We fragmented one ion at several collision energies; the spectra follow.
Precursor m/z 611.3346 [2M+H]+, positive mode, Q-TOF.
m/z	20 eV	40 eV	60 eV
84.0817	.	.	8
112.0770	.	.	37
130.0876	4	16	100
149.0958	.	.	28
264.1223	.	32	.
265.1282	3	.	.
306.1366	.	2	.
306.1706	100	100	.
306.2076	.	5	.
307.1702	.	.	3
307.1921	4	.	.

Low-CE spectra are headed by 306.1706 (C17H24NO4+); high-CE spectra are headed by 130.0876 (C6H12NO2+).
Deduce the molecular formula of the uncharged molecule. C17H23NO4
Please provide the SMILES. CC(C)Oc1cccc(CC(=O)N2CCC(C(=O)O)CC2)c1
Give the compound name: 1-{2-[3-(propan-2-yloxy)phenyl]acetyl}piperidine-4-carboxylic acid
